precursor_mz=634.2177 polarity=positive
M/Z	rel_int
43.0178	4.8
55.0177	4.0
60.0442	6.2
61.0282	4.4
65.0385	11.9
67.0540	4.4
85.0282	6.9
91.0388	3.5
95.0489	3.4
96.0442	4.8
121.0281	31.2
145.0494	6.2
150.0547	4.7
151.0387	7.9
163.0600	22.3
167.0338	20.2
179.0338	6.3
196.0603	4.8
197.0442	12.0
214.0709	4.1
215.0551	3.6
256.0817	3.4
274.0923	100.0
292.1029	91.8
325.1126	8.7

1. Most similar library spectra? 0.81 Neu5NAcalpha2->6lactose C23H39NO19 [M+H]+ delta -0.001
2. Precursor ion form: [M+H]+
3. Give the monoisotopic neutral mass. 633.2116
4. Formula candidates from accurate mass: C17H40FN7O13S2 (-0.8 ppm), C23H39NO19 (-1.9 ppm), C21H47Cl2FN5O5PS2 (-2.1 ppm), C26H40N3O11PS (-2.7 ppm); 391 CHNOPSFCl formulas within 5 ppm
5. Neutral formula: C23H39NO19
6. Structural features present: carboxylic acid; amide; aldehyde; alcohol
7. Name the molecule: 3'-Sialyllactose
8. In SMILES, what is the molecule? O(C1C(O)C(CO)OC(OC(C(O)CO)C(O)C(O)C=O)C1O)C1(C(=O)O)CC(O)C(NC(C)=O)C(C(O)C(O)CO)O1
9. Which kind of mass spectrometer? Orbitrap ID-X, MSn scans merged into one pseudo-MS2
10. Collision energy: merged NCE 15/20/40/60
